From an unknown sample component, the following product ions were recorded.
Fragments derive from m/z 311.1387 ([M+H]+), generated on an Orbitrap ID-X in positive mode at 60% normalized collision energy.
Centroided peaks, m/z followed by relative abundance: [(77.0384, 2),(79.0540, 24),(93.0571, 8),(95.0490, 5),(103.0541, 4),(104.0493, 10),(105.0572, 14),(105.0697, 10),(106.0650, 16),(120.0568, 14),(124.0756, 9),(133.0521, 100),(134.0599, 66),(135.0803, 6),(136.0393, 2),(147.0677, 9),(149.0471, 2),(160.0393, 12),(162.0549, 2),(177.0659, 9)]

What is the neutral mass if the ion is [M+H]+? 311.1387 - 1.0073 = 310.1314 Da.
Filtering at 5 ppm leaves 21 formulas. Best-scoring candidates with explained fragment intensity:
C18H18N2O3 -1.0 ppm, 100%
C13H19ClN6O +1.7 ppm, 100%
C12H19N6O2P +2.3 ppm, 100%
C11H15FN8O2 +3.9 ppm, 100%
C15H19FN2O4 -4.7 ppm, 100%
Rather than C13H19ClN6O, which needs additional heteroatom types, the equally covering C18H18N2O3 is selected (-1.0 ppm, RDBE 11).
Observed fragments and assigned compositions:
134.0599 C8H8NO+, loss of C10H11NO2
133.0521 C8H7NO+, loss of C10H12NO2
120.0568 C8H8O+, loss of C10H11N2O2
106.0650 C7H8N+, loss of C11H11NO3
79.0540 C6H7+, loss of C12H12N2O3
Verdict: COc1ccc(CCNC(=O)c2cc3nc(C)ccc3o2)cc1 (formula C18H18N2O3).
